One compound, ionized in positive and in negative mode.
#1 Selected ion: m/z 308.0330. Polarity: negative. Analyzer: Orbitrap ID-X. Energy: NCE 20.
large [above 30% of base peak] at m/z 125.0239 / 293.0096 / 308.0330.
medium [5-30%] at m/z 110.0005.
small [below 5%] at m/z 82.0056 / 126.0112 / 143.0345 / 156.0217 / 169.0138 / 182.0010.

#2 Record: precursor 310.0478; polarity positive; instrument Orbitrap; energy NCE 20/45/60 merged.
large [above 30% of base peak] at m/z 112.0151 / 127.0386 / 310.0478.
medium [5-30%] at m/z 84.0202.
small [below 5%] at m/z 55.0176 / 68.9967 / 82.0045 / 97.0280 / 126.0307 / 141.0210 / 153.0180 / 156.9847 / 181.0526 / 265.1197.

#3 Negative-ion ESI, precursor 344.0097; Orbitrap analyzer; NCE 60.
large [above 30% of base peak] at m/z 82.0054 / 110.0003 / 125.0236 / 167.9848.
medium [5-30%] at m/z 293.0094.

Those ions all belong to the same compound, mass 309.0403 from 308.0330 as [M-H]-, 309.0405 from 310.0478 as [M+H]+, 309.0403 from 344.0097 as [M+Cl]-.
1. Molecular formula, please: C14H12ClNO5
2. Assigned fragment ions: from the [M+Cl]- precursor, 293.0094 C13H8ClNO5-
3. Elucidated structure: COc1ccc(NC(=O)c2cc(=O)c(OC)co2)cc1Cl
